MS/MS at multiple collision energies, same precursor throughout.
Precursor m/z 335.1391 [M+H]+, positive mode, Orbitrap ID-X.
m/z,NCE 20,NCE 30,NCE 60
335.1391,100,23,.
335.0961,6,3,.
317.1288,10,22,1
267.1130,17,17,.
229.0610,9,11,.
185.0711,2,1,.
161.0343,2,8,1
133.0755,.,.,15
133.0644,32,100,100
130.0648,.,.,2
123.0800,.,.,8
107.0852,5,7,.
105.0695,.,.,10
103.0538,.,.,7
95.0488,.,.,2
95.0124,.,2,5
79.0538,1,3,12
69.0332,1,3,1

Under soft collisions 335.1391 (C20H19N2O3+) leads; under hard collisions 133.0644 (C9H9O+) leads.
1. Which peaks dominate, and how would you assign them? 317.1288 C20H17N2O2+, 267.1130 C16H15N2O2+, 229.0610 C12H9N2O3+, 133.0644 C9H9O+, 79.0538 C6H7+
2. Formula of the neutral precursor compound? C20H18N2O3
3. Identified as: N-{3-[(4-ethylbenzoyl)amino]phenyl}-2-furamide
4. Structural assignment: c1cc(CC)ccc1C(=O)Nc1cccc(NC(=O)c2ccco2)c1
